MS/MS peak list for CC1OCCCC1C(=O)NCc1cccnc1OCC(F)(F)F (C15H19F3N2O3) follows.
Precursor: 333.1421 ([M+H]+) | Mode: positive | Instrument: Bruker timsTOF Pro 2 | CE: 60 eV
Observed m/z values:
mass_to_charge <- c(65.039, 71.050, 79.054, 81.070, 92.050, 99.081, 102.034, 110.021, 110.040, 112.056, 122.041, 142.047, 162.053, 190.048)
rel <- c(9, 2, 3, 3, 100, 3, 3, 5, 16, 3, 3, 7, 23, 26)
